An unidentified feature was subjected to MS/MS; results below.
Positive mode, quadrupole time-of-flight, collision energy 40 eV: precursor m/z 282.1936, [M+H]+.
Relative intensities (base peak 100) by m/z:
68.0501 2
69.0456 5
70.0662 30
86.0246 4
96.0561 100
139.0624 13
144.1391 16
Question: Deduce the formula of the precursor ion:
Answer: C13H24N5O2+
Question: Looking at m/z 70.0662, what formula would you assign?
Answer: C4H8N+
Question: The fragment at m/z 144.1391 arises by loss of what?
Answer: C5H6N4O
Question: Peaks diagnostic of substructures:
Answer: 70.0662 = pyrrolinium (proline/pyrrolidine immonium)
Question: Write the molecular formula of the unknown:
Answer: C13H23N5O2
Question: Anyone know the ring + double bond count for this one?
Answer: 5
Question: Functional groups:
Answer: urea, pyrrolidine
Question: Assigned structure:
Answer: C1(OCC(C)C)CCN(C(=O)NCc2ncn(C)n2)C1
Question: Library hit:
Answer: N-[(1-methyl-1H-1,2,4-triazol-3-yl)methyl]-3-(2-methylpropoxy)pyrrolidine-1-carboxamide
